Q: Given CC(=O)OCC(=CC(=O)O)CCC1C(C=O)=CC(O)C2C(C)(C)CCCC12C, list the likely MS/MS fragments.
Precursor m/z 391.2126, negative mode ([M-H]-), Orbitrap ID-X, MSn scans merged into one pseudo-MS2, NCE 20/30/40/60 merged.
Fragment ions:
BIG PEAKS (> 30 %): m/z 59.014 [C2H3O2-]	269.190 [C19H25O-]
MID-SIZE PEAKS (5–30 %): m/z 239.180 [C18H23-]	287.200 [C19H27O2-]	305.210 [C19H29O3-]	311.200 [C21H27O2-]	313.179 [C20H25O3-]	329.210 [C21H29O3-]	331.189 [C20H27O4-]	391.210 [C22H31O6-]
SMALL PEAKS (≤ 5 %): m/z 254.167 [C18H22O-]	257.190 [C18H25O-]
